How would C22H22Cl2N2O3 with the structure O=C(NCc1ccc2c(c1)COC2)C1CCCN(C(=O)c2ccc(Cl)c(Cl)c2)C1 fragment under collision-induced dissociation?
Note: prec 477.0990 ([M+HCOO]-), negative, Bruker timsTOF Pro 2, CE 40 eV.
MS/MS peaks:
above 30% of base peak: 230.118 / 431.093
5-30%: 144.961 / 187.967 / 218.037 / 256.029 / 395.118
below 5%: 110.061 / 146.062 / 213.984 / 257.130
CCS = 222.8
